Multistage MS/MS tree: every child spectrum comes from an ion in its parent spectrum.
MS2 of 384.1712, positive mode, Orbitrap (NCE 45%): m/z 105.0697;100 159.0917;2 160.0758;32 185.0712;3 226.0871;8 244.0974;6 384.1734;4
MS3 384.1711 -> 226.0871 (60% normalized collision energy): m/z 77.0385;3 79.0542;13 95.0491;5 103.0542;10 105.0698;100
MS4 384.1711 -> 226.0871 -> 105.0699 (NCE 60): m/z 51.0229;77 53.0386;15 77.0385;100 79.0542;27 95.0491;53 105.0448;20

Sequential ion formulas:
C24H22N3O2+ -(C10H10N2)-> C14H12NO2+ -(C6H3NO2)-> C8H9+
Q: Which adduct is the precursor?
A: [M+H]+
Q: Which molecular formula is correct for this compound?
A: C24H21N3O2
Q: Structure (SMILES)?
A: Cc1cc(NC(=O)c2cccn(Cc3ccccc3C)c2=O)c2ccccc2n1
